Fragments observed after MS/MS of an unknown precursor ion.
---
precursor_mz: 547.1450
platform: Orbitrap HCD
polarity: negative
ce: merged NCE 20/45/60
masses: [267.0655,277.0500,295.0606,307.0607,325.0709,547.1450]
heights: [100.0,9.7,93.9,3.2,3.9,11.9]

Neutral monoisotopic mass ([M-H]-): 547.1450 + 1.0073 = 548.1523 Da
5 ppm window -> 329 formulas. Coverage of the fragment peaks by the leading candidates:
C26H27F2N2O7P -0.2 ppm, 100%
C24H24N10O2S2 -0.4 ppm, 100%
C16H26F2N6O13 -0.6 ppm, 100%
C26H28O13 -1.3 ppm, 100%
Tied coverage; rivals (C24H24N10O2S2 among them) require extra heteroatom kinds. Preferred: C26H28O13, -1.3 ppm, RDBE 13.
Breaking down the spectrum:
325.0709 C18H13O6-, loss of C8H14O7
307.0607 C18H11O5-, loss of C8H16O8
295.0606 C17H11O5-, loss of C9H16O8
277.0500 C17H9O4-, loss of C9H18O9
267.0655 C16H11O4-, loss of C10H16O9
Fragment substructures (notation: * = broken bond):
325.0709 *C(O)C(O)C(*)c1c(O)ccc2c(=O)c(-c3ccc(O)cc3)coc12
295.0606 *C(O)C(*)c1c(O)ccc2c(=O)c(-c3ccc(O)cc3)coc12
267.0655 *C(*)c1c(O)ccc2c(=O)c(-c3ccc(O)cc3)coc12
This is Puerarin 6''-O-xyloside (C26H28O13): O=c1c(-c2ccc(O)cc2)coc2c(C3OC(COC4OCC(O)C(O)C4O)C(O)C(O)C3O)c(O)ccc12
How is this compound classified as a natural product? Shikimates and Phenylpropanoids > Isoflavonoids
Natural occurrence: Pueraria montana
